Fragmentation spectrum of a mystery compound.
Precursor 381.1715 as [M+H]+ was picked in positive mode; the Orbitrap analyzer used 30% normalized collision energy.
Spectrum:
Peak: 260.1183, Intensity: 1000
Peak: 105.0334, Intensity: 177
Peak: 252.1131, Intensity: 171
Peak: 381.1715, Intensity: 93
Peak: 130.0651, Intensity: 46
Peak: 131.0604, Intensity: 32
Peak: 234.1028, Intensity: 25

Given [M+H]+, one obtains M = 381.1715 - 1.0073 = 380.1642 Da.
Even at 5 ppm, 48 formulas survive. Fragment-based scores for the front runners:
C11H19F3N10O2 -0.6 ppm, 100%
C24H20N4O +1.3 ppm, 100%
C21H21FN4O2 -1.7 ppm, 100%
C14H18F2N10O +2.4 ppm, 100%
Rather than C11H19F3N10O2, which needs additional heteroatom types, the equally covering C24H20N4O is selected (+1.3 ppm, RDBE 17).
Fragment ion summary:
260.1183 C17H14N3+, loss of C7H7NO
252.1131 C15H14N3O+, loss of C9H7N
131.0604 C8H7N2+, loss of C16H14N2O
130.0651 C9H8N+, loss of C15H13N3O; indolylmethyl (quinolinium)
105.0334 C7H5O+, loss of C17H16N4; benzoyl
Structural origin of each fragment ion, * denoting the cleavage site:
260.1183 *C(Cc1c[nH]c2ccccc12)c1nc2ccccc2[nH]1
252.1131 *C(NC(=O)c1ccccc1)c1nc2ccccc2[nH]1
131.0604 *C(*)c1nc2ccccc2[nH]1
130.0651 *Cc1c[nH]c2ccccc12
The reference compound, c1ccc2[nH]c(C(Cc3c[nH]c4ccccc34)NC(=O)c3ccccc3)nc2c1, has the formula C24H20N4O.
The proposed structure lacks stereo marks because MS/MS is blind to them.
